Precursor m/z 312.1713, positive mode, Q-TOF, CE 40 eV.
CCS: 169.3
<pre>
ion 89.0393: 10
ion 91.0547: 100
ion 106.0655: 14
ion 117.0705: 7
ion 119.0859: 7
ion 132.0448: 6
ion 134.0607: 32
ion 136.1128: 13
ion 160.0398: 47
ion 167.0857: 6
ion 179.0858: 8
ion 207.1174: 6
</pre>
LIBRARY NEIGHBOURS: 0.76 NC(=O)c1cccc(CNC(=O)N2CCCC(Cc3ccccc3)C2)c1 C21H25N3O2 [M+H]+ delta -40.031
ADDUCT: [M+H]+
CANDIDATE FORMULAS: C15H22FN3O3 (-1.6 ppm), C18H21N3O2 (+2.1 ppm), C13H27FNO4P (-6.9 ppm), C14H27ClFNO3 (-7.5 ppm), C12H26ClN3O4 (+9.1 ppm); 26 CHNOPSFCl formulas within 10 ppm
FORMULA: C18H21N3O2
PRECURSOR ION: C18H22N3O2+
FRAGMENTS: 160.0398 C9H6NO2+; 136.1128 C9H14N+; 134.0607 C8H8NO+; 119.0859 C9H11+; 117.0705 C9H9+; 106.0655 C7H8N+; 91.0547 C7H7+; 89.0393 C7H5+
DIAGNOSTIC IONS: 91.0547 = benzyl/tropylium
SMILES: NC(=O)c1cccc(CNC(=O)NCCCc2ccccc2)c1
